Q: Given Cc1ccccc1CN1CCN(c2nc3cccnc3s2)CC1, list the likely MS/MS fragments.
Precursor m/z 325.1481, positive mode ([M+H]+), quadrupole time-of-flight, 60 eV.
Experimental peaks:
mz	int	ion
77.039	0.37	C6H5+
79.055	0.28	C6H7+
103.055	0.24	C8H7+
105.070	1.00	C8H9+
137.017	0.02	C6H5N2S+
152.028	0.03	C6H6N3S+
